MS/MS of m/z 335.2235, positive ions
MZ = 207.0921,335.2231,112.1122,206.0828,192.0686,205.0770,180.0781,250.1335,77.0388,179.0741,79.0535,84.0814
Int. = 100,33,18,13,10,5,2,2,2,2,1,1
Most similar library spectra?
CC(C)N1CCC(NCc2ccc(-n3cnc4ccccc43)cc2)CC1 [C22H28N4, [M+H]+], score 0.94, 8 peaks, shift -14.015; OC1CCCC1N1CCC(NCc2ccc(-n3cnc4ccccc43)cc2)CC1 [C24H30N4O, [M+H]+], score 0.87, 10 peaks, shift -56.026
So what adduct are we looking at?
[M+H]+
What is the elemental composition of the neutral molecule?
C21H26N4
Peak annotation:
207.0921 C14H11N2+, 206.0828 C14H10N2+, 205.0770 C14H9N2+, 192.0686 C13H8N2+, 112.1122 C7H14N+
Structure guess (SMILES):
CCN1CCC(NCc2ccc(-n3cnc4ccccc43)cc2)CC1
Compound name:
N-{[4-(1H-1,3-benzodiazol-1-yl)phenyl]methyl}-1-ethylpiperidin-4-amine
Instrument:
Bruker timsTOF Pro 2
Collision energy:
stepped 20/40/60 eV
Collision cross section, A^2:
190.5
